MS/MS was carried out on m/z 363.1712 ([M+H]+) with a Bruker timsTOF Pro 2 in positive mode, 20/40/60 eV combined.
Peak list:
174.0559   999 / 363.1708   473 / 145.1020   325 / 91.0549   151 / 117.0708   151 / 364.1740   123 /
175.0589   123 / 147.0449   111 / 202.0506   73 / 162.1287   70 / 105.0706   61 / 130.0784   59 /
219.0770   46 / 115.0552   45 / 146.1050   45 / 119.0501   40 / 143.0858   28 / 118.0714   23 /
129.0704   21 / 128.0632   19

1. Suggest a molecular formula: C22H22N2O3
2. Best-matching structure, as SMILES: Cc1ccc2c(c1)C(=O)N(CC(=O)N1CCC(c3ccccc3)C1C)C2=O
